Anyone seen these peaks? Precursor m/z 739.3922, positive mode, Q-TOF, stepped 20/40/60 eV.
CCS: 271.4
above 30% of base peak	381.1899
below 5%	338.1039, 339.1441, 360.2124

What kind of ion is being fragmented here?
[2M+Na]+
Which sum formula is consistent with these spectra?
C19H26N4O3
Identify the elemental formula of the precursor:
C38H52N8NaO6+
Fragment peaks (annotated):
381.1899 C19H26N4NaO3+
Candidate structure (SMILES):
CC(C)Oc1ccc(C(=O)NCC2CC(c3nncn3C)CC2O)cc1
